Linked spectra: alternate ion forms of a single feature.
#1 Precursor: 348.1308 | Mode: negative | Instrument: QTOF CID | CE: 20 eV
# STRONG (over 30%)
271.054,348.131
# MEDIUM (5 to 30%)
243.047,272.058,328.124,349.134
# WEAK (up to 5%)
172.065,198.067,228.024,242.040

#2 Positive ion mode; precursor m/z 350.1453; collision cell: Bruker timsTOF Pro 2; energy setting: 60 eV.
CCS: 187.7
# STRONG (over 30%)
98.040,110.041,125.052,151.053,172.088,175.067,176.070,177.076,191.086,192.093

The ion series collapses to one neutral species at 349.1381 from 348.1308 as [M-H]-, 349.1380 from 350.1453 as [M+H]+.
Question: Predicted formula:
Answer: C16H20FN5OS
Question: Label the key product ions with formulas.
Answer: from the [M+H]+ precursor, 110.041 C6H5FN+
Question: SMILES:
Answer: O=C(CSC(C)(C)C)Nc1cc(-n2nnnc2C2CC2)ccc1F
